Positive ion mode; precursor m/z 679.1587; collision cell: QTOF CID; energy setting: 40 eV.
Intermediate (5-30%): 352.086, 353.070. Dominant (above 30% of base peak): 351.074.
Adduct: [2M+Na]+
Neutral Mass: 328.0857
Formula: C15H15F3N2OS
